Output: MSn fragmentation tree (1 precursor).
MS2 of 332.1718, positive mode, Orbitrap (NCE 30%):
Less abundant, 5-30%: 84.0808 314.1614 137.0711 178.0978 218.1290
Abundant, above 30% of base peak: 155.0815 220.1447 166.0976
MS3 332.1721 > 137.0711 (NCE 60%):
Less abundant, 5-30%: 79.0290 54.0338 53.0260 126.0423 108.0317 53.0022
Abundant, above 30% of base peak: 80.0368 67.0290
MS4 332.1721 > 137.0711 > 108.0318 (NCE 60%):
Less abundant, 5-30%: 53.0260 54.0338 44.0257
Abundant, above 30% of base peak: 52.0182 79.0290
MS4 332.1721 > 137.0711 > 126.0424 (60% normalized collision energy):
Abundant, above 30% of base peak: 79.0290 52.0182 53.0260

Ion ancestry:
C16H22N5O3+ -(C9H13N3O2)-> C7H9N2O+ -(C2H5)-> C5H4N2O+
adduct	[M+H]+
formula	C16H21N5O3
smiles	c1nn(C2CCN(C(=O)c3cc(CCC)[nH]n3)CC2)cc1C(=O)O
